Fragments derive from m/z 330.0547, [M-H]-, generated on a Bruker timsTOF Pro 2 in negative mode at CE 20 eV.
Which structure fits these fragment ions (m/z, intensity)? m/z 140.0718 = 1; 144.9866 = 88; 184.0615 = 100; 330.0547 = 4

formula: C14H15ClFNO5
groups: carboxylic acid, amide, benzene ring, morpholine, aryl fluoride, aryl chloride
smiles: O=C(O)C1CN(C(=O)CCOc2ccc(F)cc2Cl)CCO1
